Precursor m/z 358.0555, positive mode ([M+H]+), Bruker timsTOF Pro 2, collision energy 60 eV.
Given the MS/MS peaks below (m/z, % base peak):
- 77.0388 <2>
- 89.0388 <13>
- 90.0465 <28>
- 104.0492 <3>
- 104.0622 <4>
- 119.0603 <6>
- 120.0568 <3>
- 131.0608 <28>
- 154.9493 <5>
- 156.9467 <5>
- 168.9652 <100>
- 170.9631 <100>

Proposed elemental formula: C17H16BrN3O
Number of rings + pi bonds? 11
Structural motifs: amide; benzene ring; imidazole; aryl bromide
SMILES: CN(Cc1ccc(Br)cc1)C(=O)Cn1cnc2ccccc21
